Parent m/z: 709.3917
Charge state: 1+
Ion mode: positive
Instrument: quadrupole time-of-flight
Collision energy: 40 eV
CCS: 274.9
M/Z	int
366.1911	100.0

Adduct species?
[2M+Na]+
What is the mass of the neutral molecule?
343.2008
Formula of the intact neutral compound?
C18H25N5O2
Give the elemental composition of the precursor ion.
C36H50N10NaO4+
